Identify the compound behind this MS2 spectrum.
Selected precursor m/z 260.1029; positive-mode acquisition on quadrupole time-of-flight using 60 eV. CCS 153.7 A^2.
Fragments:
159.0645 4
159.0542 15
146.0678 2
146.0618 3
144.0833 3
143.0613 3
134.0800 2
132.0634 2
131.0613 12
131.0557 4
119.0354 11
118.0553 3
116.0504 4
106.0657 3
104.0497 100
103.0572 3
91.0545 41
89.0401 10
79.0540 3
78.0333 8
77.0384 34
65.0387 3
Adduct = [M+H]+
Neutral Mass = 259.0957
Formula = C13H13N3O3
Rdbe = 9
Smiles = Cc1ccc(-c2noc(C3NC(=O)OC3C)n2)cc1
